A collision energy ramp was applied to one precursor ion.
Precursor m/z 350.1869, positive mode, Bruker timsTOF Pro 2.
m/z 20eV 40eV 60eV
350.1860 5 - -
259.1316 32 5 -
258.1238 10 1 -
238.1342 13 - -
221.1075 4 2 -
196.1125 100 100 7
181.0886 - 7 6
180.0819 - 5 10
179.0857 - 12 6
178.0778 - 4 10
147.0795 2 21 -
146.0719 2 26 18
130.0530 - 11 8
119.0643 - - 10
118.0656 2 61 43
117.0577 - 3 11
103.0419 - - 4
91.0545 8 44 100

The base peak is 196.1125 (C14H14N+) when the collision energy is low and 91.0545 (C7H7+) when it is high.
ADDUCT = [M+H]+
FRAGMENTS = 259.1316 C14H17N3O2+; 238.1342 C15H16N3+; 196.1125 C14H14N+; 179.0857 C14H11+; 146.0719 C8H8N3+; 130.0530 C8H6N2+; 118.0656 C8H8N+; 117.0577 C8H7N+
FORMULA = C21H23N3O2
SMILES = c1ccc(Cc2ccccc2NCc2noc(C3CCOCC3)n2)cc1
NAME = 2-benzyl-N-{[5-(oxan-4-yl)-1,2,4-oxadiazol-3-yl]methyl}aniline
